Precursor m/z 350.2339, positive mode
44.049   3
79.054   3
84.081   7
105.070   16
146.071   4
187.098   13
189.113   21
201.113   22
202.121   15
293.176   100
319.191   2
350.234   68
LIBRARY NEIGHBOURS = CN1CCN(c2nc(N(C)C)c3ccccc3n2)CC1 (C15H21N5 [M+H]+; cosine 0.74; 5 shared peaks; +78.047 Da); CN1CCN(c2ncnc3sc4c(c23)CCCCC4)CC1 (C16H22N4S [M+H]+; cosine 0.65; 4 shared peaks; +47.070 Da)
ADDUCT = [M+H]+
CANDIDATE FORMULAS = C21H27N5 (-0.1 ppm), C13H28F5N5 (+0.4 ppm), C20H31NO4 (+3.8 ppm); 8 CHNOPSFCl formulas within 5 ppm
FORMULA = C21H27N5
SMILES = Cc1c(C)n(CCc2ccccc2)c2ncnc(N3CCN(C)CC3)c12
INSTRUMENT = Orbitrap ID-X, MSn scans merged into one pseudo-MS2
COLLISION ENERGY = merged NCE 20/40/45/60
